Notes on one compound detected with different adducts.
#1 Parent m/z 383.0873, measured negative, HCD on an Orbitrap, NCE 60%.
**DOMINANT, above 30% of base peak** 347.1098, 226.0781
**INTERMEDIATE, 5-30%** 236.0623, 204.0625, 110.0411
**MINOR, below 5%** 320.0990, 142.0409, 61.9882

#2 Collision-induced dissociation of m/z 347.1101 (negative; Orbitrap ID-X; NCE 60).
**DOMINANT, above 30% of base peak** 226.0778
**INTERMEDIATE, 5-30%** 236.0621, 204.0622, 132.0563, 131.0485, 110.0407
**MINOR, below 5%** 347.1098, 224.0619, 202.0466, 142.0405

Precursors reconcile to 348.1179 from 383.0873 as [M+Cl]-, 348.1174 from 347.1101 as [M-H]-.
{"formula": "C20H14F2N4", "fragments": "from the [M-H]- precursor, 236.0621 C14H7FN3-, 142.0405 C8H4N3-, 110.0407 C6H5FN-", "smiles": "Fc1ccc(Nc2nc3ccccc3nc2Nc2ccc(F)cc2)cc1", "name": "N2,N3-bis(4-fluorophenyl)quinoxaline-2,3-diamine"}
